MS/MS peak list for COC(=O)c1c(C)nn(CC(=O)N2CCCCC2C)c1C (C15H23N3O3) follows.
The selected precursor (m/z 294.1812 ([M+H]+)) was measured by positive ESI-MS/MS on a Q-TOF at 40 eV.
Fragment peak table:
<pre>
m/z=98.0969, RelativeIntensity=13
m/z=100.1122, RelativeIntensity=2
m/z=108.0448, RelativeIntensity=3
m/z=109.0765, RelativeIntensity=2
m/z=112.1126, RelativeIntensity=7
m/z=135.0558, RelativeIntensity=11
m/z=138.0555, RelativeIntensity=7
m/z=167.0822, RelativeIntensity=100
m/z=262.1555, RelativeIntensity=6
m/z=294.1810, RelativeIntensity=3
</pre>
CCS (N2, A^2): 173.2
